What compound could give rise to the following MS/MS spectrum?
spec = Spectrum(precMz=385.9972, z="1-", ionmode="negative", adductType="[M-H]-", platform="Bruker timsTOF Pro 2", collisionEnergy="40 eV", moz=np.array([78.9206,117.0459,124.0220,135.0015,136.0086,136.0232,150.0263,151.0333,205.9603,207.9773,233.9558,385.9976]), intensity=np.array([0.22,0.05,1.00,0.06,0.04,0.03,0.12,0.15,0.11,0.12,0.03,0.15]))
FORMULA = C17H14BrN3OS
SMILES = CCc1cc(C#N)c(NC(=O)Cc2c[nH]c3cc(Br)ccc23)s1
